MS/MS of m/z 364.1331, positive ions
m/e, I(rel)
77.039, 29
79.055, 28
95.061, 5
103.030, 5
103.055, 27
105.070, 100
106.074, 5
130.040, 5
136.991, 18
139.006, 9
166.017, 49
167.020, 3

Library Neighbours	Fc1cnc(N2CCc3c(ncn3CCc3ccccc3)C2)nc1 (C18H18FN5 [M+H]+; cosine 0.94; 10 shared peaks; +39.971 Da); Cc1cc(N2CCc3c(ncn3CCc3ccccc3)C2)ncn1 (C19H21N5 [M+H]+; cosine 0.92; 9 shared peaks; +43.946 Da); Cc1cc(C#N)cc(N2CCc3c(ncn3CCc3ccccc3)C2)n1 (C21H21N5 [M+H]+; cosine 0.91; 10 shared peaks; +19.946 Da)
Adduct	[M+H]+
Neutral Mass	363.1251
Candidate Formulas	C20H18ClN5 (+2.1 ppm), C14H19F2N3O6 (+4.5 ppm), C19H19F2NO4 (-6.6 ppm), C13H14F5N7 (+7.5 ppm), C14H17N7O5 (-9.1 ppm); 94 CHNOPSFCl formulas within 10 ppm
Formula	C20H18ClN5
Fragments	166.017 C7H5ClN3+; 105.070 C8H9+; 103.055 C8H7+; 79.055 C6H7+; 77.039 C6H5+
Smiles	N#Cc1ccnc(N2CCc3c(ncn3CCc3ccccc3)C2)c1Cl
Instrument	Bruker timsTOF Pro 2
Collision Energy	60 eV
Ccs	186.9
